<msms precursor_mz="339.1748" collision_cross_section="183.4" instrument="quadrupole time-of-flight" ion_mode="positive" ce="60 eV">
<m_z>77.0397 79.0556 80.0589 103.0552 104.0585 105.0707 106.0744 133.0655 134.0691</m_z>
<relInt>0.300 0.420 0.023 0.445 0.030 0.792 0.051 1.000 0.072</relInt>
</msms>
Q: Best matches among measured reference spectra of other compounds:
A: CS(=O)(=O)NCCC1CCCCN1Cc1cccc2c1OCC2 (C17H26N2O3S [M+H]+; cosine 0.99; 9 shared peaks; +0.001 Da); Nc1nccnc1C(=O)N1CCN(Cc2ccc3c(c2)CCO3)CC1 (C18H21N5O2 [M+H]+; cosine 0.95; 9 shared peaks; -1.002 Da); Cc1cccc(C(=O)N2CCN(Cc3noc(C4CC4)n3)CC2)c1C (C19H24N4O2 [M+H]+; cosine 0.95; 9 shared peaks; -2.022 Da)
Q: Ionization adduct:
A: [M+H]+
Q: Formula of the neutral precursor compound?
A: C17H26N2O3S
Q: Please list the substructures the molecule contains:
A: amide; sulfonamide; benzene ring; piperidine
Q: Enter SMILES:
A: O=S(C)(=O)N(CC)C1CCN(C(=O)c2ccc(CC)cc2)CC1
Q: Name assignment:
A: N-ethyl-N-[1-(4-ethylbenzoyl)piperidin-4-yl]methanesulfonamide
